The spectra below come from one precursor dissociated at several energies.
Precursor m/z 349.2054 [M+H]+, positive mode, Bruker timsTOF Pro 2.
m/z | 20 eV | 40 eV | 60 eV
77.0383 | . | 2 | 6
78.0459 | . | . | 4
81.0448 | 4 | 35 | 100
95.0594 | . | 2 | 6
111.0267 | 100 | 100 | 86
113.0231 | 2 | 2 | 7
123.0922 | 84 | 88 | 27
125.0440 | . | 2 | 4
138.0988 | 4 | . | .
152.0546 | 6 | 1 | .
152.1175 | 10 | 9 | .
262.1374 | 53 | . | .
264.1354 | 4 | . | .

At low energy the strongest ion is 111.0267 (C6H7S+), but at high energy 81.0448 (C4H5N2+) outgrows it.
1. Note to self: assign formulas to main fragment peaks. 262.1374 C14H20N3S+; 123.0922 C7H11N2+; 111.0267 C6H7S+; 81.0448 C4H5N2+
2. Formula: C18H28N4OS
3. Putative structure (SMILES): CCCn1cc(CNCC(c2ccc(C)s2)N2CCOCC2)cn1
